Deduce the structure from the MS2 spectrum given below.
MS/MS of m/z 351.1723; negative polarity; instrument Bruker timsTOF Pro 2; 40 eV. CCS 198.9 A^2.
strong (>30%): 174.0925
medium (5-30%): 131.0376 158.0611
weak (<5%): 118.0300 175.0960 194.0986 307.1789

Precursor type [M-H]-; M(neutral) = 351.1723 + 1.0073 = 352.1796 Da.
Of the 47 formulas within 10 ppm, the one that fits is C18H25FN2O4 (-0.7 ppm, RDBE 7).
Subformula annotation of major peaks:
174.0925 C11H12NO-, loss of C7H12FNO3
158.0611 C10H8NO-, loss of C8H16FNO3
131.0376 C8H5NO-, loss of C10H19FNO3
Fragmentation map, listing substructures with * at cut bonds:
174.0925 *c1ccc(NC(=O)CC(C)C)c(*)c1
Identity: (2S,3S)-2-{[3-fluoro-4-(3-methylbutanamido)phenyl]formamido}-3-methylpentanoic acid, C18H25FN2O4, structure CCC(C)C(NC(=O)c1ccc(NC(=O)CC(C)C)c(F)c1)C(=O)O.
